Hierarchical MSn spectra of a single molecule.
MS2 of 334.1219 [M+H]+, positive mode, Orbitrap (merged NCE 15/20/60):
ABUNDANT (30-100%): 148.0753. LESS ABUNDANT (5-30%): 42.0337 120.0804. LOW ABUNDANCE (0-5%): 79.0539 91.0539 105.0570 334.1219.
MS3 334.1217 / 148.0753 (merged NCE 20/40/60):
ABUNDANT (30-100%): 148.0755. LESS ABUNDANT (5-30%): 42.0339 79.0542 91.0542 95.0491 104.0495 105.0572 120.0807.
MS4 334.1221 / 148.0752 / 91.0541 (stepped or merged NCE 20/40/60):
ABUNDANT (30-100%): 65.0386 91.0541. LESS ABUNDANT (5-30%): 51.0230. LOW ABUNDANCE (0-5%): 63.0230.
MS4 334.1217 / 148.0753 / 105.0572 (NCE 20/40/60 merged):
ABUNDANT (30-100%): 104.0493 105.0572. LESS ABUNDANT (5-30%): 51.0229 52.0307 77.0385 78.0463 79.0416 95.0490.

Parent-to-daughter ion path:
C16H20N3O3S+, minus C7H10N2O2S gives C9H10NO+, minus C2H3NO gives C7H7+
C16H20N3O3S+, minus C7H10N2O2S gives C9H10NO+, minus C2H3O gives C7H7N+
Formula	C16H19N3O3S
Smiles	CCOC(=O)c1sc(NC(=O)c2ccc(N(C)C)cc2)nc1C
